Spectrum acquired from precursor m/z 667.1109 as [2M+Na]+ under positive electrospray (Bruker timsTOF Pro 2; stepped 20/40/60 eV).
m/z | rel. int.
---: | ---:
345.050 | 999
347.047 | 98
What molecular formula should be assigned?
C12H13F3N2O3S
Which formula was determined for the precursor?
C24H26F6N4NaO6S2+
